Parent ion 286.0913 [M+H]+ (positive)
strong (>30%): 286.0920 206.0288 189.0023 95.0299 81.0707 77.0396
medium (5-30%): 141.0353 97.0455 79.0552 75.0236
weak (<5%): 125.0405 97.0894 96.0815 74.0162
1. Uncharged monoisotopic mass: 285.0835
2. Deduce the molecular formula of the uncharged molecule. C13H16FNO3S
3. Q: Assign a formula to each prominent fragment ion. 206.0288 C7H9FNO3S+; 189.0023 C7H6FO3S+; 97.0455 C6H6F+; 95.0299 C6H4F+; 81.0707 C6H9+
4. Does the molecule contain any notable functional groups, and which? methoxy, sulfonamide, benzene ring, pyrrolidine, aryl fluoride
5. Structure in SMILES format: COc1c(F)cccc1S(=O)(=O)N1C2CCC1CC2
6. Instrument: Bruker timsTOF Pro 2
7. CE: 20/40/60 eV combined
8. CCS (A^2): 152.2
